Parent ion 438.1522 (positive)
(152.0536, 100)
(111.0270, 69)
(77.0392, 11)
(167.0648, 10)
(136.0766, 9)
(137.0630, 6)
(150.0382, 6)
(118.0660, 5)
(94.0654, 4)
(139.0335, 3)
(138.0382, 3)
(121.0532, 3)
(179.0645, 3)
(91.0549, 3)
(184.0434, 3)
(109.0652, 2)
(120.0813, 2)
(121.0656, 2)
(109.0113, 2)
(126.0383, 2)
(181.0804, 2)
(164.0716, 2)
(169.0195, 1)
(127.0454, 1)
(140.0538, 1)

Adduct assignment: [M+H]+. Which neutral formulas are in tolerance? C20H27N3O4S2 (+1.4 ppm), C16H31F3NO3PS2 (+3.2 ppm), C14H25Cl2F4N7 (-8.1 ppm), C17H21ClFN9O2 (-9.5 ppm); 198 CHNOPSFCl formulas within 10 ppm. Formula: C20H27N3O4S2. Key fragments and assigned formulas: 167.0648 C8H11N2S+, 152.0536 C8H10NS+, 136.0766 C8H10NO+, 111.0270 C6H7S+, 77.0392 C6H5+. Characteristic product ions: 91.0549 = benzyl/tropylium, 77.0392 = phenyl. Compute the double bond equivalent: 9. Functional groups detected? amide; methoxy; sulfonamide; benzene ring; thiazole. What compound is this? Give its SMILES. c1(CNC(=O)CC)cc(S(=O)(=O)N(C)C2CCCc3nc(C)sc32)ccc1OC. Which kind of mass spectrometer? Bruker timsTOF Pro 2. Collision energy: 60 eV. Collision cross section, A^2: 190.3.
